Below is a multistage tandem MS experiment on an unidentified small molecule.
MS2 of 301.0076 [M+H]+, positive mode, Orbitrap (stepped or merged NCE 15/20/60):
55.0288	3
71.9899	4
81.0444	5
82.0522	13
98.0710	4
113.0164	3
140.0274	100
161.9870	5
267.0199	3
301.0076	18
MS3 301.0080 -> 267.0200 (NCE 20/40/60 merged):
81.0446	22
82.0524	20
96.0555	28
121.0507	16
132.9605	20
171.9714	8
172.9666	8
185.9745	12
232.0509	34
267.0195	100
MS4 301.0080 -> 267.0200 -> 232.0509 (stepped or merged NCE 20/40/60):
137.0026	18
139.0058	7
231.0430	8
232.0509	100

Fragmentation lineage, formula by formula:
C11H11Cl2N4S+ -(H2S)-> C11H9Cl2N4+ -(Cl)-> C11H9ClN4+
FORMULA: C11H10Cl2N4S
SMILES: Cc1cc2n(n1)SC(Nc1cc(Cl)ccc1Cl)N2
